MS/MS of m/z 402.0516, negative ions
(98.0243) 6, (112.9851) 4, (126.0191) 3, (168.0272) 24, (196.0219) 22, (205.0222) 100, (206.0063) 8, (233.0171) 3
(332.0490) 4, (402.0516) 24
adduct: [M-H]-
formula: C13H11F6N3O5
fragments: 332.0490 C12H9F3N3O5-; 168.0272 C5H5F3NO2-; 98.0243 C4H4NO2-
smiles: CC(O)(CNC(=O)C(F)(F)F)C(=O)Nc1ccc([N+](=O)[O-])c(C(F)(F)F)c1
name: Topilutamide
instrument: Orbitrap ID-X
collision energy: 30% (normalized)
